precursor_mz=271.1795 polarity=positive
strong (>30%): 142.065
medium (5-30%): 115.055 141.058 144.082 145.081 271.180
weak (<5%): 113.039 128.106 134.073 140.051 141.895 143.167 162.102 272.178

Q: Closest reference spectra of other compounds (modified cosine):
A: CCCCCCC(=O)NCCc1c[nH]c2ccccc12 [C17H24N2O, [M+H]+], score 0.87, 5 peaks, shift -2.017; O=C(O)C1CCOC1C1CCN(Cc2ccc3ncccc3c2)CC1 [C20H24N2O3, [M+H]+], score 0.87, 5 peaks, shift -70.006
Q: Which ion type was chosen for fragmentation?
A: [M+H]+
Q: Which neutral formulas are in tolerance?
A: C7H20F2N8O (-2.2 ppm), C17H22N2O (-3.7 ppm), C14H23FN2O2 (-7.9 ppm), C15H27O2P (-9.8 ppm); 8 CHNOPSFCl formulas within 10 ppm
Q: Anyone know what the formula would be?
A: C17H22N2O
Q: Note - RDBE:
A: 8
Q: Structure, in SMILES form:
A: CC1CCN(Cc2cccc3ncccc23)C(CO)C1
Q: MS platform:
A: Bruker timsTOF Pro 2
Q: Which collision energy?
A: stepped 20/40/60 eV
